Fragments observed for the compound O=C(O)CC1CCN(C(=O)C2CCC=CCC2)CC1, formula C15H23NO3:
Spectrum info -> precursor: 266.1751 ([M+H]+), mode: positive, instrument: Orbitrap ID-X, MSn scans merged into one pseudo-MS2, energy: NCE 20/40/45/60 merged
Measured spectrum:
65.0384 | 0.08 [C5H5+] / 67.0540 | 0.16 [C5H7+] / 79.0540 | 0.10 [C6H7+] / 81.0696 | 0.24 [C6H9+] / 82.0649 | 0.24 [C5H8N+] / 85.0645 | 0.22 [C5H9O+] / 95.0853 | 0.17 [C7H11+] / 126.0911 | 0.07 [C7H12NO+] / 144.1018 | 0.09 [C7H14NO2+] / 152.0705 | 0.16 [C8H10NO2+] / 266.1748 | 1.00 [C15H24NO3+]
